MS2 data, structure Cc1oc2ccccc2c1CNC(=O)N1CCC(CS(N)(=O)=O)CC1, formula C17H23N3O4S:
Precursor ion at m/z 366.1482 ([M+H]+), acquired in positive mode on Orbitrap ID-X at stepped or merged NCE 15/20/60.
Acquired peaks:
              m/z RelativeIntensity
         234.0909                61
         223.0748               100
         205.0643                56
         145.0646                16
         124.0754                14
         106.0649                 9
          96.0805                 5
          95.0489                11
          82.0648                45
          81.0696                45
          79.0539                14
          67.0540                 6
